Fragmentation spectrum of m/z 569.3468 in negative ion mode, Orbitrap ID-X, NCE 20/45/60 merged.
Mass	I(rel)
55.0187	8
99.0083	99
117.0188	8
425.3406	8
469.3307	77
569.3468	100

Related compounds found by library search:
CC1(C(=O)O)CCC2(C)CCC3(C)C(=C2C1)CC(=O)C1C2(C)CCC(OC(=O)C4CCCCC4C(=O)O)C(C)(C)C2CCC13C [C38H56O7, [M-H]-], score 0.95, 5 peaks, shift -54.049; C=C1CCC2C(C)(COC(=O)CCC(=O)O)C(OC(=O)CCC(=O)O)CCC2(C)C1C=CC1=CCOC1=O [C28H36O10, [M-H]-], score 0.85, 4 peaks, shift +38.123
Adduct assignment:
[M-H]-
Neutral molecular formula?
C34H50O7
What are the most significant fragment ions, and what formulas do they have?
469.3307 C30H45O4-, 99.0083 C4H3O3-, 55.0187 C3H3O-
Is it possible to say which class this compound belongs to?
Prenol lipids / Triterpenoids
Functional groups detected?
carboxylic acid, ester, ketone
Deduced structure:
CC1(C(=O)O)CCC2(C)CCC3(C)C(=CC(=O)C4C5(C)CCC(OC(=O)CCC(=O)O)C(C)(C)C5CCC43C)C2C1
What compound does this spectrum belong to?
carbenoxolone
